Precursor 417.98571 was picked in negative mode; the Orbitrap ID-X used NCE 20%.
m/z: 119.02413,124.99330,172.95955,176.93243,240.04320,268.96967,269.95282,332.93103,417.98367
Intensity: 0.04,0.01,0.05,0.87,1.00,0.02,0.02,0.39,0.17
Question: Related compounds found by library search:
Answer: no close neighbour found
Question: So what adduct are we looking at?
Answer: [M-H]-
Question: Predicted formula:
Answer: C15H15Cl2N3O3S2
Question: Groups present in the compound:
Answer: sulfonamide; urea; benzene ring; pyridine; aryl chloride
Question: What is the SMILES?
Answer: CCCNC(=O)NS(=O)(=O)c1cnccc1Sc1ccc(Cl)c(Cl)c1
